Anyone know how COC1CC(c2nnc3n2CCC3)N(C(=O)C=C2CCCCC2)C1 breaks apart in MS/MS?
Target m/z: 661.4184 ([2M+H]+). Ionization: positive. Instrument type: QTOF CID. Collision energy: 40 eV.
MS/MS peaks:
m/e | 110.072 | 209.140 | 331.214
I | 2 | 22 | 100
annotation | C5H8N3+ | C10H17N4O+ | C18H27N4O2+
Collision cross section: 262.0
